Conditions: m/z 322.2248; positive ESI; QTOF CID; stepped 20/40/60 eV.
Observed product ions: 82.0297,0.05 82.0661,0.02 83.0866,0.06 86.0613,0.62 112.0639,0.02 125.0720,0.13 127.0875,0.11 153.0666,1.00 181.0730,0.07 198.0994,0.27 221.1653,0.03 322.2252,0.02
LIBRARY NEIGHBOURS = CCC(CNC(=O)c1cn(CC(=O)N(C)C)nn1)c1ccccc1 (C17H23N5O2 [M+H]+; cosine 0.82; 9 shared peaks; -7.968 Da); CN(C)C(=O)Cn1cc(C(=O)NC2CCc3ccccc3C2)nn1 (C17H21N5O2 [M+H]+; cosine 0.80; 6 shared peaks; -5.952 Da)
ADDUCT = [M+H]+
NEUTRAL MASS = 321.2165
CANDIDATE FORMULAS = C13H28FN5O3 (-0.3 ppm), C14H32N3O3P (-1.9 ppm), C16H27N5O2 (+3.3 ppm), C11H25F2N9 (-8.0 ppm), C21H27N3 (-9.3 ppm); 10 CHNOPSFCl formulas within 10 ppm
FORMULA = C16H27N5O2
SMILES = CCCCC(NC(=O)c1cn(CC(=O)N(C)C)nn1)C1CCC1
